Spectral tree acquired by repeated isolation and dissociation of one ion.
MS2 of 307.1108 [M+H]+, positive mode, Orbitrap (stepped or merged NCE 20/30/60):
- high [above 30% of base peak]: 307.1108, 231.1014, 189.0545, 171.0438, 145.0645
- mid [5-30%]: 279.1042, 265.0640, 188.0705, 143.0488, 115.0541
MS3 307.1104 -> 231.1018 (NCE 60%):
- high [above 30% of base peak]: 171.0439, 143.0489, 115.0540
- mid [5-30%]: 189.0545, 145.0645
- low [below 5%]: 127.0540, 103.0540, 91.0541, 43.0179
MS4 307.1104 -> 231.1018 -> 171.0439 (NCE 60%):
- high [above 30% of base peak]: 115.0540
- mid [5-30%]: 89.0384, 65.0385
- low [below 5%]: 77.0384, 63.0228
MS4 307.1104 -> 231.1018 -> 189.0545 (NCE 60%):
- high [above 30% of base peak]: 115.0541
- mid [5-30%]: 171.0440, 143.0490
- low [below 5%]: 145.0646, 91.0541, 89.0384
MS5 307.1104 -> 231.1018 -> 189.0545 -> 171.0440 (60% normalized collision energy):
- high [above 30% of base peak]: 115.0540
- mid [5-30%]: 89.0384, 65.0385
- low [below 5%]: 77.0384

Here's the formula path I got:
C15H19N2O3S+ -(CH4N2S)-> C14H15O3+ -(C3H8O)-> C11H7O2+
C15H19N2O3S+ -(CH4N2S)-> C14H15O3+ -(C3H6)-> C11H9O3+ -(H2O)-> C11H7O2+
1. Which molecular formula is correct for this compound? C15H18N2O3S
2. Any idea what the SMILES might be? CC(C)OC(=O)C1C2NC(=S)NC1(C)Oc1ccccc12
